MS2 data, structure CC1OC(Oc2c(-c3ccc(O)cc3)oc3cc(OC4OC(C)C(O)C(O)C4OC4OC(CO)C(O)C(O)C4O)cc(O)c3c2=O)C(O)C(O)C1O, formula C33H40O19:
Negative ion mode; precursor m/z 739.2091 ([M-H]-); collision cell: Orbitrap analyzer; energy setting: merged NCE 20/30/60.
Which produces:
strong (>30%): 283.024 [C15H7O6-] 285.040 [C15H9O6-]
medium (5-30%): 255.029 [C14H7O5-] 284.031 [C15H8O6-] 593.153
weak (<5%): 151.003 [C7H3O4-] 227.034 431.100
